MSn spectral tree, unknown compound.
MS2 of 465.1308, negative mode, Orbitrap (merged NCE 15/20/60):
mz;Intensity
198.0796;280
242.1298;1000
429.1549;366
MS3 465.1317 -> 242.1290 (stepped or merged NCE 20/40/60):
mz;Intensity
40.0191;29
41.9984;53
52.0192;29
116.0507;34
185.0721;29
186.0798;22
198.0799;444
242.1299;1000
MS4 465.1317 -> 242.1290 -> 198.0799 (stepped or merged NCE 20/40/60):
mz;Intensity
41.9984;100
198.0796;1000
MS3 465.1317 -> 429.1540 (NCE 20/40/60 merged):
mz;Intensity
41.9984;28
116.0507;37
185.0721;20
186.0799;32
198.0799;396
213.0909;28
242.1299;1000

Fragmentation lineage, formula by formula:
C22H21ClF3N4O2- -(C8H5ClF3NO)-> C14H16N3O- -(C2H6N)-> C12H10N2O-
C22H21ClF3N4O2- -(ClH)-> C22H20F3N4O2-
What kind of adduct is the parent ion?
[M+Cl]-
Which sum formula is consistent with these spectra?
C22H21F3N4O2
SMILES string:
Cc1cccc(C2=NC3(CCN(C(=O)Nc4ccccc4C(F)(F)F)CC3)NC2=O)c1
